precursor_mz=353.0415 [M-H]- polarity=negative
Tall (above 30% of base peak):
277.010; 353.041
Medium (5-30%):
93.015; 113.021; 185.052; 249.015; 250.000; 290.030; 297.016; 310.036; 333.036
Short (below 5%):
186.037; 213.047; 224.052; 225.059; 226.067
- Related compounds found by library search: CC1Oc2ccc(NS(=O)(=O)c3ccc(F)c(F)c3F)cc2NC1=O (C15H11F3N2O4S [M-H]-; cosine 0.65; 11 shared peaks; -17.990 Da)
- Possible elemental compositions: C15H12F2N2O4S (+0.5 ppm), C9H18Cl2F2N4O2S (-2.2 ppm), C13H16ClFO8 (-8.5 ppm); 154 CHNOPSFCl formulas within 10 ppm
- Chemical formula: C15H12F2N2O4S
- Neutral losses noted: FH (hydrogen fluoride) to 333.036; CHNO (isocyanic acid) to 310.036
- Canonical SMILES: CC1Oc2ccc(NS(=O)(=O)c3ccc(F)cc3F)cc2NC1=O
- Instrument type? Bruker timsTOF Pro 2
- Which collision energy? stepped 20/40/60 eV
- Collision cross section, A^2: 176.0
